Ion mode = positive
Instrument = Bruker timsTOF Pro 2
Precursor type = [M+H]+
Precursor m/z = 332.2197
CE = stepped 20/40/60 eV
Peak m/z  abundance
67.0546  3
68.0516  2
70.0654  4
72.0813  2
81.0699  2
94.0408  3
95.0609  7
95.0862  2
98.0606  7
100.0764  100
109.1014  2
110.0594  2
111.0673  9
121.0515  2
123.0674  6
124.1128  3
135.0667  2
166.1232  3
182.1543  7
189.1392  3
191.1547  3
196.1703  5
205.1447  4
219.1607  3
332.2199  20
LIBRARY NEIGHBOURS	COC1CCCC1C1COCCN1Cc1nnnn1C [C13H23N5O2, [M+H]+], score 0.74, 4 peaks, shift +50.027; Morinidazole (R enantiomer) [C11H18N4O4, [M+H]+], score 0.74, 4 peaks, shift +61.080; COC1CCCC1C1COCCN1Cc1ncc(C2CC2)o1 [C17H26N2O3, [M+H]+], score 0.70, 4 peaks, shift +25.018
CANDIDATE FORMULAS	C16H25N7O (+1.1 ppm), C21H27F2N (+3.8 ppm), C10H27F2N7O3 (-5.8 ppm), C16H30FN3OS (+9.2 ppm); 16 CHNOPSFCl formulas within 10 ppm
FORMULA	C16H25N7O
FRAGMENTS	196.1703 C12H22NO+; 182.1543 C11H20NO+; 100.0764 C5H10NO+; 98.0606 C5H8NO+; 70.0654 C4H8N+; 67.0546 C5H7+
SMILES	c1cc2nnnn2nc1NCC1(CN2CCOCC2)CCCCC1
